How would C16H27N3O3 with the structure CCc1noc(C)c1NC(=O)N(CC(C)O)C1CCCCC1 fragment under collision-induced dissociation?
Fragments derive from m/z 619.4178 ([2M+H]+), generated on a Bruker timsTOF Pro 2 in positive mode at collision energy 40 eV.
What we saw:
peak_mz: [76.0759, 86.0595, 102.0561, 153.0652, 158.1554, 184.1352, 209.1651, 228.1364, 310.2121]
y: [3, 3, 24, 7, 79, 34, 4, 34, 100]
CCS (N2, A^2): 245.1
